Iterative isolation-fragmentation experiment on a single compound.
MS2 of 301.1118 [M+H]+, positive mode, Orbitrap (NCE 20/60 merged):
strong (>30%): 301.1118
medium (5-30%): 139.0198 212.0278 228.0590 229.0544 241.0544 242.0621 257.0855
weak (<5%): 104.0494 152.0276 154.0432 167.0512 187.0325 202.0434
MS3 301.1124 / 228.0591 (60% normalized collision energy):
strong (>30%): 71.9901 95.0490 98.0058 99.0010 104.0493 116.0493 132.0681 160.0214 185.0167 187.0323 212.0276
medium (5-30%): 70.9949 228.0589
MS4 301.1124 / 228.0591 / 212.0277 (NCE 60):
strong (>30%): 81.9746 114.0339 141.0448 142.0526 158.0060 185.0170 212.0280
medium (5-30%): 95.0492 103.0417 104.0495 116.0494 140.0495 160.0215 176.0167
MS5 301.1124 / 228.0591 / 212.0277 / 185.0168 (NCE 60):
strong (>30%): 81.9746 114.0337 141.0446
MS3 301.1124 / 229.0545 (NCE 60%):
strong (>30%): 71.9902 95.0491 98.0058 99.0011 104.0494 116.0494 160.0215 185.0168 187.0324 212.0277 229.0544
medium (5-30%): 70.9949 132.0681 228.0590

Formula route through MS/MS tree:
C15H17N4OS+, minus C4H8O gives C11H9N4S+
Q: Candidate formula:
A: C15H16N4OS
Q: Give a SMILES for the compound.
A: OCCN(CC)c1ncnc2c(-c3ccccc3)nsc12
